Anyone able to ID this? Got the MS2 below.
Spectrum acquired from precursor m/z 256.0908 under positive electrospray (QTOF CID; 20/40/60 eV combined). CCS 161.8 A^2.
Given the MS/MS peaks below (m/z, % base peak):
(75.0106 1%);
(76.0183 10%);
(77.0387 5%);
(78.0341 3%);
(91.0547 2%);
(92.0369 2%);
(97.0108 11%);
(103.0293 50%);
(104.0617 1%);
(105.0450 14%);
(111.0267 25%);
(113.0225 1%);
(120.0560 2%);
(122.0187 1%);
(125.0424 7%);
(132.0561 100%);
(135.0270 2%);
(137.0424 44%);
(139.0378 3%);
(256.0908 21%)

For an [M+H]+ ion, the uncharged species has mass 256.0908 - 1.0073 = 255.0835 Da.
The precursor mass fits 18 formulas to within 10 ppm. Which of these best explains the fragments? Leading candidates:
C14H13N3S +2.0 ppm, 98%
C11H14FN3OS -2.5 ppm, 98%
C11H11F2N3O2 +6.2 ppm, 68%
C10H13N3O5 -7.8 ppm, 68%
Coverage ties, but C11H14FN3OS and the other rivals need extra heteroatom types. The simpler C14H13N3S is right (+2.0 ppm; RDBE 10).
With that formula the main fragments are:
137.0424 C8H9S+, loss of C6H5N3
132.0561 C7H6N3+, loss of C7H8S
125.0424 C7H9S+, loss of C7H5N3
111.0267 C6H7S+, loss of C8H7N3
105.0450 C6H5N2+, loss of C8H9NS
103.0293 C6H3N2+, loss of C8H11NS
97.0108 C5H5S+, loss of C9H9N3
76.0183 C5H2N+, loss of C9H12N2S
Verdict: 6-{4-methyl-4H,5H,6H,7H-thieno[3,2-c]pyridin-5-yl}pyridine-3-carbonitrile, formula C14H13N3S, SMILES CC1c2ccsc2CCN1c1ccc(C#N)cn1.
